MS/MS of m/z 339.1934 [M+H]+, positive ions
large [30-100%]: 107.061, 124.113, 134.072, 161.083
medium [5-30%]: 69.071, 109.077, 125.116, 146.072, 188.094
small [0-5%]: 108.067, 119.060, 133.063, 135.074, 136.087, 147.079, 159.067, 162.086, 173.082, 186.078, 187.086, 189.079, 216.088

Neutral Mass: 338.1855
Formula: C18H22N6O
Smiles: Cc1cc(C)n2ncc(-c3noc(C4CCN4C4CCCC4)n3)c2n1
Instrument: Bruker timsTOF Pro 2
Collision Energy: 60 eV
Ccs: 182.5
